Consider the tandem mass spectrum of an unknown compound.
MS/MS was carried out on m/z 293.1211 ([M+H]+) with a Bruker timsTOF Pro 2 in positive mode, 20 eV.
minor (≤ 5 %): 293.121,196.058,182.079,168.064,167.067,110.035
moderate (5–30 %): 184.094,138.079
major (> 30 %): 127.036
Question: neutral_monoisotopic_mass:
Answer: 292.1136
Question: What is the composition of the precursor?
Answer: C14H15F2N4O+
Question: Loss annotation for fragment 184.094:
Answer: C4H3N3O
Question: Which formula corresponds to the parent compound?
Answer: C14H14F2N4O
Question: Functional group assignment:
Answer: amide, benzene ring, aryl fluoride
Question: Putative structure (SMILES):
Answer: O=C(c1n[nH]nc1C)N(Cc1ccc(F)cc1F)C1CC1
